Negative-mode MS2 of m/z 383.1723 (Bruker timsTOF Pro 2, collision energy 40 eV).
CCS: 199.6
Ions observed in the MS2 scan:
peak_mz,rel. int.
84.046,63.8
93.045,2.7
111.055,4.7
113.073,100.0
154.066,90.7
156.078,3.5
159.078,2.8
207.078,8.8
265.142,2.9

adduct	[M+HCOO]-
formula	C19H22N4O2
smiles	CC(=O)NC1CN(C(=O)NC(C)c2ccc(-c3ccncc3)cc2)C1
